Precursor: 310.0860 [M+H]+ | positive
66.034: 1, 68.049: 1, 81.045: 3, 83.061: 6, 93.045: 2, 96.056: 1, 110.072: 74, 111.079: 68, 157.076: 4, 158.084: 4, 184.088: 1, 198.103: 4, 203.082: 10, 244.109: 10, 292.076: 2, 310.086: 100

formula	C13H15N3O4S
fragments	110.072 C5H8N3+; 83.061 C4H7N2+
rdbe	8
smiles	Cc1cc(NS(=O)(=O)c2ccc(CC(=O)O)cc2)nn1C
name	2-{4-[(1,5-dimethyl-1H-pyrazol-3-yl)sulfamoyl]phenyl}acetic acid
instrument	Bruker timsTOF Pro 2
collision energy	stepped 20/40/60 eV
ccs	174.2
